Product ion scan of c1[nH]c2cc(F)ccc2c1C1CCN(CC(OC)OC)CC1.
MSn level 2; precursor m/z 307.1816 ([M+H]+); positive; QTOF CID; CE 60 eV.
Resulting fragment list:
133.0456: 100
146.0533: 20
147.0605: 11
148.0567: 38
160.0571: 67
172.0567: 25
173.0636: 13
186.0719: 17
